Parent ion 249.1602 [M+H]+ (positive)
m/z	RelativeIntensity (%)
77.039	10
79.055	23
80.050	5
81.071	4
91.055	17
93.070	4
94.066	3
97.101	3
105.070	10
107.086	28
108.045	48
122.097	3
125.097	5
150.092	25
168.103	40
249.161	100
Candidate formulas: C14H20N2O2 (+1.8 ppm), C13H25ClO2 (-5.6 ppm), C7H17FN8O (+8.0 ppm); 7 CHNOPSFCl formulas within 10 ppm. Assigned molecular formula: C14H20N2O2. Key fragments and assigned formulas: 168.103 C9H14NO2+; 108.045 C6H6NO+; 107.086 C8H11+. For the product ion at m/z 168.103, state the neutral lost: C5H7N. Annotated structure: Cn1cccc1C(=O)N1CC2CCC1C(CO)C2. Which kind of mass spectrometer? Bruker timsTOF Pro 2. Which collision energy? 20/40/60 eV combined. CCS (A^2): 154.4.
